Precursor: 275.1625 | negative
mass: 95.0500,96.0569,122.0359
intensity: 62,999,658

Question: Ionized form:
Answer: [M-H]-
Question: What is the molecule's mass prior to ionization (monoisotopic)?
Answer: 276.1699
Question: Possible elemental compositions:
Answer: C13H20N6O (-0.3 ppm), C15H23F3O (-1.2 ppm), C13H25FN2OS (+9.5 ppm); 12 CHNOPSFCl formulas within 10 ppm
Question: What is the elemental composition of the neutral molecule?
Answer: C13H20N6O
Question: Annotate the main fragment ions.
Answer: 122.0359 C5H4N3O-, 96.0569 C4H6N3-
Question: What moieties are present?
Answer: urea; pyrazole
Question: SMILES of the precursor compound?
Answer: Cc1c(NC(=O)Nc2cc(C)n[nH]2)cnn1C(C)CC
Question: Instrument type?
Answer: Bruker timsTOF Pro 2
Question: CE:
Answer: 60 eV
Question: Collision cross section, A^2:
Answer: 173.8
